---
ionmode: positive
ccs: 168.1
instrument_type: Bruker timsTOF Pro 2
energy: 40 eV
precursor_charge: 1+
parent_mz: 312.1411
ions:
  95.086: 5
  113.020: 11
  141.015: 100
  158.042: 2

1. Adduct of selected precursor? [M+H]+
2. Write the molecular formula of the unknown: C16H19F2NO3
3. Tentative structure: COC(=O)C1(NC(=O)c2ccc(F)c(F)c2)CCC(C)CC1
